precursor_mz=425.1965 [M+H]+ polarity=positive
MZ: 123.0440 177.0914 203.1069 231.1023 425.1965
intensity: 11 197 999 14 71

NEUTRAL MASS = 424.1886
FORMULA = C25H28O6
SMILES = COc1c(CC(=O)c2cc3c(cc2O)OC(C)(C)C(O)C3)ccc2c1C=CC(C)(C)O2
NAME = Dihydromunduletone
INSTRUMENT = Orbitrap ID-X
COLLISION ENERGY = NCE 20%
